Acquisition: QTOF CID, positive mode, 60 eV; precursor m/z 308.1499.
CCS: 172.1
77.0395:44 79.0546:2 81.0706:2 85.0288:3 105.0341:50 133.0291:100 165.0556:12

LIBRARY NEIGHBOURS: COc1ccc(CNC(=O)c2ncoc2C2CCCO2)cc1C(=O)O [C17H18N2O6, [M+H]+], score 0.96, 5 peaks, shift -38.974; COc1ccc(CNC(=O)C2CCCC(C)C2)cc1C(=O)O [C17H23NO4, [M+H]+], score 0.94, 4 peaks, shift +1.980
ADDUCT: [M+H]+
FORMULA: C16H21NO5
PRECURSOR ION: C16H22NO5+
FRAGMENTS: 165.0556 C9H9O3+, 133.0291 C8H5O2+, 105.0341 C7H5O+, 85.0288 C4H5O2+, 77.0395 C6H5+
SMILES: COc1ccc(CNC(=O)CCC2CCCO2)cc1C(=O)O
